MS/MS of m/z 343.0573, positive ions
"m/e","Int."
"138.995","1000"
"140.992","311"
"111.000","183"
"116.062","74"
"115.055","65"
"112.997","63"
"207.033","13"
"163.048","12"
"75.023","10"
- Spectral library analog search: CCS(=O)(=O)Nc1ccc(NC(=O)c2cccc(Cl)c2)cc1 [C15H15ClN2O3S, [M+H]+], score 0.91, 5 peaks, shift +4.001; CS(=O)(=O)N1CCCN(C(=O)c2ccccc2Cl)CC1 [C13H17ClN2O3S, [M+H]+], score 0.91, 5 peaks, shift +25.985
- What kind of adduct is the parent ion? [M+H]+
- Formula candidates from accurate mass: C14H10ClF3N4O (+1.5 ppm), C16H11ClN4O3 (-5.7 ppm), C9H16ClF4N2O3P (-6.7 ppm), C10H14F3N4O2PS (-7.9 ppm); 128 CHNOPSFCl formulas within 10 ppm
- What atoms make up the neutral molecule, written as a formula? C14H10ClF3N4O
- Which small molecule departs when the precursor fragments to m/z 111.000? C8H7F3N4O
- SMILES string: CC(c1nnc(-c2cccc(Cl)c2)o1)n1ccc(C(F)(F)F)n1
- Which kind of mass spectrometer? Bruker timsTOF Pro 2
- Collision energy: 40 eV
- Collision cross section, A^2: 176.9
